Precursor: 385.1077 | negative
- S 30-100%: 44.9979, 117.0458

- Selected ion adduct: [M+HCOO]-
- Formulas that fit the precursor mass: C14H26FO2PS2 (-0.3 ppm), C18H17ClN4O (+1.2 ppm), C10H18ClF5N4O (+1.7 ppm), C18H19F3OS (-4.0 ppm), C20H17FO4 (-4.7 ppm); 43 CHNOPSFCl formulas within 5 ppm
- Neutral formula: C18H17ClN4O
- Putative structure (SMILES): O=C(NCc1ccc(Cl)cc1)N1CC(n2cnc3ccccc32)C1
- Instrument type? Orbitrap ID-X
- Which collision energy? NCE 60%
